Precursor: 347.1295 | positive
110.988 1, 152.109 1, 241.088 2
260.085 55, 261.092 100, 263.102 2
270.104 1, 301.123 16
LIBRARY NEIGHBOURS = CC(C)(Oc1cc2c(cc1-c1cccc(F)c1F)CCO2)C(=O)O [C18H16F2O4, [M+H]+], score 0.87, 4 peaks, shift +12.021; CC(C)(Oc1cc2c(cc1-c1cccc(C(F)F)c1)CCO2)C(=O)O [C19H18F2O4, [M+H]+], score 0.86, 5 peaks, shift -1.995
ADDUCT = [M+H]+
NEUTRAL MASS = 346.1217
FORMULA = C19H19FO5
NEUTRAL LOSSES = CH2O2 (formic acid (or H2O + CO)) to 301.123
SMILES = COc1cc(-c2cc3c(cc2OC(C)(C)C(=O)O)OCC3)ccc1F
INSTRUMENT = Bruker timsTOF Pro 2
COLLISION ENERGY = 20 eV
CCS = 183.5
